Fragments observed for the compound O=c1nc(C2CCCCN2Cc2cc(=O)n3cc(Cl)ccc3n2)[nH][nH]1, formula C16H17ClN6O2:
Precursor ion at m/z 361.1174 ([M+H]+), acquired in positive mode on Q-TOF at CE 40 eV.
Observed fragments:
+++ above 30% of base peak: 193.0166 [C9H6ClN2O+] 276.0902 [C14H15ClN3O+] | ++ 5-30%: 120.0811 152.0821 [C7H10N3O+] 165.0215 [C8H6ClN2+] 248.0953 [C13H15ClN3+] 258.0797 [C14H13ClN3+] 259.0689 | + below 5%: 83.0734 [C5H9N+] 134.0606 150.0663 [C7H8N3O+] 167.0370 [C8H8ClN2+] 181.1088 [C8H13N4O+] 205.1094 222.0431 [C10H9ClN3O+] 262.0749 [C13H13ClN3O+]
Ion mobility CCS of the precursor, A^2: 184.0
